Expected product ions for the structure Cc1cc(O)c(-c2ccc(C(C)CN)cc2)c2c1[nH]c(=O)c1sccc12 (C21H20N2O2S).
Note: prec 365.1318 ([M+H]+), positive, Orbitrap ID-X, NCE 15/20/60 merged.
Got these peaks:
TALL [over 30%]	348.106 [C21H18NO2S+]
MEDIUM [5 to 30%]	365.133 [C21H21N2O2S+],305.051 [C18H11NO2S+],320.074 [C19H14NO2S+],202.032 [C11H8NOS+]
SHORT [up to 5%]	334.090 [C20H16NO2S+],286.087,304.043 [C18H10NO2S+],302.064 [C19H12NOS+],277.056 [C17H11NOS+],306.059 [C18H12NO2S+],315.126
